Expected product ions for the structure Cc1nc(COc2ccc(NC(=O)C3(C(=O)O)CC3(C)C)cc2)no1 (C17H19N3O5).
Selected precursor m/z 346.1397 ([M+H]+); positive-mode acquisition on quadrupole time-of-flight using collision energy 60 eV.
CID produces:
S (> 30 %) | 77.039	80.050	92.050	94.066	95.050	95.061	97.040	108.045	109.052	119.061	120.045	122.060	134.072	135.056	143.073	147.056	148.063	160.076	162.067	164.082
CCS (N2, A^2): 189.9
